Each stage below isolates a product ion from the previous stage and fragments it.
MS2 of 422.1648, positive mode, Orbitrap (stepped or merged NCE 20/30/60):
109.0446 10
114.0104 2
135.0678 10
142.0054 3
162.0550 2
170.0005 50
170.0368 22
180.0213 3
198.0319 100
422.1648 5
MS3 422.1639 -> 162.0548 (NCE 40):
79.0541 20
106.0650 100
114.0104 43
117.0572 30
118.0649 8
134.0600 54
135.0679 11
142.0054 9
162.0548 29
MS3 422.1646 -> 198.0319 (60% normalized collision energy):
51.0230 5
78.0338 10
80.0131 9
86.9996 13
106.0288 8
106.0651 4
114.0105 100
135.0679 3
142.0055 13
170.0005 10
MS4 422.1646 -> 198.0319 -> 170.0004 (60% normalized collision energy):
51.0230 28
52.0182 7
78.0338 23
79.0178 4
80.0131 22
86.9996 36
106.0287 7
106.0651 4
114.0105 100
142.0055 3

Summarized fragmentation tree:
C21H26ClFN3O3+ -(C12H18ClFN2O)-> C9H8NO2+
C21H26ClFN3O3+ -(C12H17FN2O)-> C9H9ClNO2+ -(C2H4)-> C7H5ClNO2+
Note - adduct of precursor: [M+H]+. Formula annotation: C21H25ClFN3O3. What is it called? Mosapride. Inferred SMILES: CCOc1cc(N)c(Cl)cc1C(=O)NCC1CN(Cc2ccc(F)cc2)CCO1.
